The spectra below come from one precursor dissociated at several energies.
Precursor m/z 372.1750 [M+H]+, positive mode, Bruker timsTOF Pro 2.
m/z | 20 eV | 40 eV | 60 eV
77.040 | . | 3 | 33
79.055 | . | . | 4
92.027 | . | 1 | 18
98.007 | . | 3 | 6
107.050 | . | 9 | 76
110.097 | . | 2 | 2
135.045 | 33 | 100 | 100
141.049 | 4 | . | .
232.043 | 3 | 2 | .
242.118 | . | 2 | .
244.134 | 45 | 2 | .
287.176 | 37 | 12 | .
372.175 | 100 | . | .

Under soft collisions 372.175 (C20H26N3O2S+) leads; under hard collisions 135.045 (C8H7O2+) leads.
Question: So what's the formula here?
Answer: C20H25N3O2S
Question: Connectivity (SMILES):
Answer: COc1cccc(C(=O)N2CCC3(CC2)CC3N(C)Cc2nccs2)c1
